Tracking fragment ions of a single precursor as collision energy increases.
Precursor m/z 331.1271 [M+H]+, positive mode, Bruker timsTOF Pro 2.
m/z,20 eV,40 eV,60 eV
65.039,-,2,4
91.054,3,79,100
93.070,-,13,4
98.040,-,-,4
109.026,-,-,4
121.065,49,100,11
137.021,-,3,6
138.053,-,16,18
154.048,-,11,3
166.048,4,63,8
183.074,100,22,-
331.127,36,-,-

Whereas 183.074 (C6H10F3N2O+) is the most intense fragment under gentle conditions, 91.054 (C7H7+) prevails under harsh ones.
Annotate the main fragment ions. 183.074 C6H10F3N2O+, 166.048 C6H7F3NO+, 154.048 C5H7F3NO+, 138.053 C5H7F3N+, 121.065 C8H9O+, 93.070 C7H9+, 91.054 C7H7+
Formula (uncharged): C15H17F3N2O3
Compound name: (3S,4S)-1-[2-(2-methoxyphenyl)acetyl]-4-(trifluoromethyl)pyrrolidine-3-carboxamide
Tentative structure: COc1ccccc1CC(=O)N1CC(C(N)=O)C(C(F)(F)F)C1
